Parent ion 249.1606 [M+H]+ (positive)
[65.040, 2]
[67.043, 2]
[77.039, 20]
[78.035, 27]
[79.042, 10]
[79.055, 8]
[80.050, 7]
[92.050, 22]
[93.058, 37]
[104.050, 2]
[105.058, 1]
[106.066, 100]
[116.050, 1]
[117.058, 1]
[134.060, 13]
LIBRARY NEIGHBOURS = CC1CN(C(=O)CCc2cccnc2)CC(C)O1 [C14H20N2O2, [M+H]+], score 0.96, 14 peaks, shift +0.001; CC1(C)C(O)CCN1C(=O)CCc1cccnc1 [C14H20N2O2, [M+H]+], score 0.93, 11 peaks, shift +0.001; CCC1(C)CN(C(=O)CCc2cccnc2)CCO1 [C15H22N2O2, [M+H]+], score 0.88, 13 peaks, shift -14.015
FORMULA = C14H20N2O2
FRAGMENTS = 106.066 C7H8N+, 93.058 C6H7N+, 92.050 C6H6N+, 78.035 C5H4N+, 77.039 C6H5+
GROUPS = amide, pyridine, morpholine
SMILES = CCC1CN(C(=O)CCc2cccnc2)CCO1
INSTRUMENT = Bruker timsTOF Pro 2
COLLISION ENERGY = 60 eV
